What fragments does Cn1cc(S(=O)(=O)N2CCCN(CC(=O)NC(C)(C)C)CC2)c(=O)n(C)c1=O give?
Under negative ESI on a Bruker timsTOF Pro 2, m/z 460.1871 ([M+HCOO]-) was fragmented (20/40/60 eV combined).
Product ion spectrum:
155.1200 9 C8H15N2O-
212.1767 30 C11H22N3O-
302.1547 13
416.1965 100 C17H30N5O5S-
Ion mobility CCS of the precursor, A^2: 201.3
